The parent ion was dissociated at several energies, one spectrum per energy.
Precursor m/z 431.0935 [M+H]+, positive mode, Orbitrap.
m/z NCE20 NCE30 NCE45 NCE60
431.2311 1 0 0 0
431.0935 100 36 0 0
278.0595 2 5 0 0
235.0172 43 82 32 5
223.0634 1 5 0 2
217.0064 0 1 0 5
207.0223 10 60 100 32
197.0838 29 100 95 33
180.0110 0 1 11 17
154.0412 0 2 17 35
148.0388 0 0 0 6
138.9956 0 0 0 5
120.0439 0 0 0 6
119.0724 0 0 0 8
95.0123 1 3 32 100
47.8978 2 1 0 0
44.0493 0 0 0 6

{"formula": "C20H19ClN4O3S", "smiles": "O=C(Nc1nc(CC(=O)N2CCN(c3cccc(Cl)c3)CC2)cs1)c1ccco1"}
